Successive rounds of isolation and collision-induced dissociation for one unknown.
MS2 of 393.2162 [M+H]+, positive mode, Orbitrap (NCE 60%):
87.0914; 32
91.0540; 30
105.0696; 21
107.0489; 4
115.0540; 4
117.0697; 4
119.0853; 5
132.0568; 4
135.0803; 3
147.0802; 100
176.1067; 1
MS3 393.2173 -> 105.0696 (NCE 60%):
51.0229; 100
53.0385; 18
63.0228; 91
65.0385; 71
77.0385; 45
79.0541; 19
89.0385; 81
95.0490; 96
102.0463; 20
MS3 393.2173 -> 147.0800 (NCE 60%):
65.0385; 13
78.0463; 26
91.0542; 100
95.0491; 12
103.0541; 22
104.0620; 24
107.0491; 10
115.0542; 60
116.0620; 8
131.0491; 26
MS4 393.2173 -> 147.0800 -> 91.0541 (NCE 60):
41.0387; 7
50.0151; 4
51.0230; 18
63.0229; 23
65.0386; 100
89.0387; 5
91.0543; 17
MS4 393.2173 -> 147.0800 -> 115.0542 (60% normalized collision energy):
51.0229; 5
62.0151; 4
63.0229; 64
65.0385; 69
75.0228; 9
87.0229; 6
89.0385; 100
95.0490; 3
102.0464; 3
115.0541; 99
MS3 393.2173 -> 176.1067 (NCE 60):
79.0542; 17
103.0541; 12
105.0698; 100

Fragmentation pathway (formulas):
C24H29N2O3+ -(C16H20N2O3)-> C8H9+
C24H29N2O3+ -(C14H18N2O2)-> C10H11O+ -(C3H4O)-> C7H7+
C24H29N2O3+ -(C14H18N2O2)-> C10H11O+ -(CH4O)-> C9H7+
C24H29N2O3+ -(C13H15NO2)-> C11H14NO+
1. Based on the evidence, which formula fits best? C24H28N2O3
2. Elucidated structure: COc1cccc2c1C(C(=O)N1CCN(C(=O)Cc3ccccc3C)CC1)CC2
